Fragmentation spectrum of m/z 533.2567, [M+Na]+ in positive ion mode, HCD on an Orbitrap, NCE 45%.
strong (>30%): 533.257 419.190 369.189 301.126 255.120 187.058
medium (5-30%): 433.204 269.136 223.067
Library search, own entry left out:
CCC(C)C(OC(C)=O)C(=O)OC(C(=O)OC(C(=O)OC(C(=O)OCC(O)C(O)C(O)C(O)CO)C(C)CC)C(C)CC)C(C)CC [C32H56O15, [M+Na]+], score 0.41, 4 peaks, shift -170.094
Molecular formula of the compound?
C23H42O12
Elemental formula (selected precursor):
C23H42NaO12+
Key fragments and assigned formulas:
419.190 C17H32NaO10+, 369.189 C17H30NaO7+, 301.126 C12H22NaO7+, 255.120 C11H20NaO5+, 187.058 C6H12NaO5+
2D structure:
CCC(C)C(O)C(=O)OC(C(=O)OC(C(=O)OCC(O)C(O)C(O)C(O)CO)C(C)CC)C(C)C
